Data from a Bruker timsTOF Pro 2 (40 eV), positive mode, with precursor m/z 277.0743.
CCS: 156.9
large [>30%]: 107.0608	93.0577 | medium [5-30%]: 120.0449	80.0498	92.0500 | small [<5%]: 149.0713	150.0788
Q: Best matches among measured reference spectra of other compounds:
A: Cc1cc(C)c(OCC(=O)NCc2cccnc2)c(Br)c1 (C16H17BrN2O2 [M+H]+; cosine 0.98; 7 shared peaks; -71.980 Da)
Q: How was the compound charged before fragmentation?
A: [M+H]+
Q: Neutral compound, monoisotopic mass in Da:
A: 276.0666
Q: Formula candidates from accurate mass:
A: C11H16O6S (+1.0 ppm), C14H13ClN2O2 (+1.7 ppm), C7H7F3N8O (-8.9 ppm), C11H13FO7 (+9.0 ppm); 46 CHNOPSFCl formulas within 10 ppm
Q: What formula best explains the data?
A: C14H13ClN2O2
Q: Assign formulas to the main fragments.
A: 149.0713 C8H9N2O+; 120.0449 C7H6NO+; 107.0608 C6H7N2+; 93.0577 C6H7N+; 92.0500 C6H6N+; 80.0498 C5H6N+
Q: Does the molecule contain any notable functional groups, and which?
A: amide; benzene ring; pyridine; aryl chloride
Q: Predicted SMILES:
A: O=C(COc1ccc(Cl)cc1)NCc1cccnc1
